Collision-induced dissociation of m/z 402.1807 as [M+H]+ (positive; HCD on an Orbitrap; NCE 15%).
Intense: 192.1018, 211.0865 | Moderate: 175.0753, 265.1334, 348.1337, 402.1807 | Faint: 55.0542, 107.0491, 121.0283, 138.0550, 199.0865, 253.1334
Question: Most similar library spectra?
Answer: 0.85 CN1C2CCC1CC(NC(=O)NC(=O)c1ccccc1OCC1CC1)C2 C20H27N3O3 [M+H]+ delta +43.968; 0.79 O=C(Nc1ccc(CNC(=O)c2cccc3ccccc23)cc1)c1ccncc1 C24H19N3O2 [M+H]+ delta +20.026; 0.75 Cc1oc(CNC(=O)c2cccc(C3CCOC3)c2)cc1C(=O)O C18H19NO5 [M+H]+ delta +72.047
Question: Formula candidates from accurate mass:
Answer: C14H29F2N5O2S2 (+0.9 ppm), C24H23N3O3 (-1.3 ppm), C17H28N3O6P (+4.6 ppm); 53 CHNOPSFCl formulas within 5 ppm
Question: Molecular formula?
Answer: C24H23N3O3
Question: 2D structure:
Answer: O=C(Nc1ccc(CNC(=O)c2ccccc2OCC2CC2)cc1)c1ccncc1
